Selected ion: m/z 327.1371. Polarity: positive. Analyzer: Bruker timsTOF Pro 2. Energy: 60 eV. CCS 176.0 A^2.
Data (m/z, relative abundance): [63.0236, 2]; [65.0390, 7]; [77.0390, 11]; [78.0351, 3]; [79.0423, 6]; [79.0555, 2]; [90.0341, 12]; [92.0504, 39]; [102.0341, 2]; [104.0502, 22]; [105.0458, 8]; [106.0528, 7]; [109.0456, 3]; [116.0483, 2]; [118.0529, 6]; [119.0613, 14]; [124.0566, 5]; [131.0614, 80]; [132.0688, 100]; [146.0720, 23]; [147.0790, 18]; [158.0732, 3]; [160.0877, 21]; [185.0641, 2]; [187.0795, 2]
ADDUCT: [M+H]+
FORMULA: C16H15FN6O
SMILES: Cc1nnnn1-c1cccc(NCC(=O)Nc2ccccc2F)c1
